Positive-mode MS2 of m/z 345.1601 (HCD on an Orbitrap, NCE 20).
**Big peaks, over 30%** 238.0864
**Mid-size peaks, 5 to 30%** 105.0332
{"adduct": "[M+H]+", "candidate_formulas": "C22H20N2O2 (+1.0 ppm), C20H25O3P (-3.8 ppm), C10H24N4O9 (-4.4 ppm), C17H20F4N2O (+4.8 ppm); 32 CHNOPSFCl formulas within 5 ppm", "formula": "C22H20N2O2", "precursor_ion": "C22H21N2O2+", "fragments": "238.0864 C15H12NO2+; 105.0332 C7H5O+", "diagnostic_ions": "105.0332 = benzoyl", "groups": "amide; benzene ring", "smiles": "CN(C(=O)c1ccccc1)c1ccccc1C(=O)NCc1ccccc1"}
